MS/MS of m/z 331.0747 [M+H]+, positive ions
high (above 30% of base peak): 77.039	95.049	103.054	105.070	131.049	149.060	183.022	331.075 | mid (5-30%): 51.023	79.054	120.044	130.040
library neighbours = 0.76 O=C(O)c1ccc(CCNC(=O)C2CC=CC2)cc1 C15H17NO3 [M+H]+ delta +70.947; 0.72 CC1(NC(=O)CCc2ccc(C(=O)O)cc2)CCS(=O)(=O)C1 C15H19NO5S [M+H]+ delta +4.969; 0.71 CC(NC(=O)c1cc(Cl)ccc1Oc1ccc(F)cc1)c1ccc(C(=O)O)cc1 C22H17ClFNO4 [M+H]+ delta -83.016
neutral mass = 330.0674
formula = C16H14N2O4S
rdbe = 11
smiles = S(=O)(=O)(NCCc1cccc(C(=O)O)c1)c1ccccc1C#N
instrument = Orbitrap ID-X, MSn scans merged into one pseudo-MS2
collision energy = NCE 20/30/40/60 merged
